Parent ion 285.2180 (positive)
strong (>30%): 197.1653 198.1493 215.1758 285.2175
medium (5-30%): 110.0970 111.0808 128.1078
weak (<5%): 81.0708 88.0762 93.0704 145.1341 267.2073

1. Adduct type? [M+H]+
2. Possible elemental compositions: C15H28N2O3 (+2.6 ppm), C13H25FN6 (-6.2 ppm), C15H28F4 (-7.0 ppm), C8H25FN8O2 (+8.0 ppm)
3. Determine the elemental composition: C15H28N2O3
4. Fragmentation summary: 215.1758 C11H23N2O2+, 198.1493 C11H20NO2+, 197.1653 C11H21N2O+, 128.1078 C7H14NO+, 110.0970 C7H12N+
5. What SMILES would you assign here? CCCC(=O)NCC1(CNC(=O)CCC)CCOCC1
6. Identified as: N-{[4-(butanamidomethyl)oxan-4-yl]methyl}butanamide
7. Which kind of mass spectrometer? Bruker timsTOF Pro 2
8. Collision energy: 20/40/60 eV combined
9. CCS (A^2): 171.4
